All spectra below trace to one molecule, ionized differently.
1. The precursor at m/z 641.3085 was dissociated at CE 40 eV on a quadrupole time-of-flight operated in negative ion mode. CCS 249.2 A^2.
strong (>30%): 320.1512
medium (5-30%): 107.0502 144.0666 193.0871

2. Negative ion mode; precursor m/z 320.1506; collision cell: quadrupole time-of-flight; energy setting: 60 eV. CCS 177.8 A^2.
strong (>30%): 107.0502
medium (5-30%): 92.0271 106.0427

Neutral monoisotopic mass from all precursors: 321.1579 from 641.3085 as [2M-H]-, 321.1579 from 320.1506 as [M-H]-.
{"formula": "C17H23NO5", "fragments": "from the [2M-H]- precursor, 320.1512 C17H22NO5-, 144.0666 C6H10NO3-, 107.0502 C7H7O-", "name": "2-{4-[4-(3-methylphenoxy)butanoyl]morpholin-2-yl}acetic acid", "smiles": "Cc1cccc(OCCCC(=O)N2CCOC(CC(=O)O)C2)c1"}
